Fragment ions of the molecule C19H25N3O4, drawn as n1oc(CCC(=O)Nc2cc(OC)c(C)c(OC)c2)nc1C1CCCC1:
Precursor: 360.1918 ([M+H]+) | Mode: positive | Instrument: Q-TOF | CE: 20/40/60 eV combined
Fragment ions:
- medium: 125.0352,137.0720,250.1078,168.1028,83.0605,94.0655,111.0922,100.0397,342.1807
- strong: 165.0666,360.1923,193.0979
Collision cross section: 196.3
